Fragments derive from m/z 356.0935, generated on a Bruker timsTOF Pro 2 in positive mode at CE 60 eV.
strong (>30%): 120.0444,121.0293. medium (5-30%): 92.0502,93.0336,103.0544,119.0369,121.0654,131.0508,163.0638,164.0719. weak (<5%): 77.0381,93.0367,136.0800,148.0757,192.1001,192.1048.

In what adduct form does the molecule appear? [M+Na]+
Neutral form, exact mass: 333.1035
Precursor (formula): C17H19NNaO4S+
Main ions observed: 163.0638 C9H9NO2+; 121.0293 C7H5O2+; 120.0444 C7H6NO+
Can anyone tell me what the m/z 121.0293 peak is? C7H5O2+
Hallmark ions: 77.0381 = phenyl
Formula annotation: C17H19NO4S
Suggested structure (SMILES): CCOc1ccccc1C(=O)NCCS(=O)(=O)c1ccccc1
